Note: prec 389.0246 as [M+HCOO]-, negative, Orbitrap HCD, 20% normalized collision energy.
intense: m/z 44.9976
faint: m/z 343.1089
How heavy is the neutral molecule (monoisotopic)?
344.0265
Determine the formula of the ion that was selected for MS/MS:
C14H15Cl2N4O3S-
Anyone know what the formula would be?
C13H14Cl2N4OS
Unsaturation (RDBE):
8
Functional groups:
amide, thioether, benzene ring, aryl chloride
Propose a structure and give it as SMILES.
CCn1c(SCC(=O)NC)nnc1-c1ccc(Cl)cc1Cl
